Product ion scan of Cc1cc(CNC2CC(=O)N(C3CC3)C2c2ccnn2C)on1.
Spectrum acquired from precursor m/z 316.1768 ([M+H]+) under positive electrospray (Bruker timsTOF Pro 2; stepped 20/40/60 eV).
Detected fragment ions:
m 5 to 30%	119.0612, 121.0767, 134.0723, 148.0874, 152.1188, 164.0825, 165.0675, 176.0917, 191.0939, 204.1140, 220.1327, 231.1247, 234.1317, 274.1666
s over 30%	95.0615, 96.0464, 217.1092, 233.1403, 259.1193, 316.1778
Collision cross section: 171.6
